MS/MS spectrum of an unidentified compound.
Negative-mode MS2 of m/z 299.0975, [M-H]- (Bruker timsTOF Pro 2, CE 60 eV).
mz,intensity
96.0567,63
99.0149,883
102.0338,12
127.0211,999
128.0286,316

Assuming [M-H]-, what neutral mass results? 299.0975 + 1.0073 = 300.1048 Da.
Taking C15H16N4OS from the 41 candidates at 10 ppm (+1.0 ppm error, RDBE 10).
The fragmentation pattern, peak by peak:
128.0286 C4H6N3S-, loss of C11H9NO
99.0149 C4H5NS-, loss of C11H10N3O
96.0567 C4H6N3-, loss of C11H9NOS
Bond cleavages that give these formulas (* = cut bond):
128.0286 *Sc1nnc(CC)[nH]1
96.0567 *c1nnc(CC)[nH]1
ID: CCc1nnc(SC(C)c2ncc(-c3ccccc3)o2)[nH]1  FORMULA: C15H16N4OS
